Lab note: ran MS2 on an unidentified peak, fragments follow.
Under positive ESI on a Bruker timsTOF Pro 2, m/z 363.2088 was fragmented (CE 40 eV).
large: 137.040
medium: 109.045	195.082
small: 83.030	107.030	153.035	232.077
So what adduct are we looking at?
[M+H]+
Molecular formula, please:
C20H27FN2O3
Which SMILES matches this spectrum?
CC(C)OCc1cc(C(=O)N2CCC(C(=O)N3CCCC3)C2)ccc1F
Proposed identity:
1-{4-fluoro-3-[(propan-2-yloxy)methyl]benzoyl}-3-(pyrrolidine-1-carbonyl)pyrrolidine
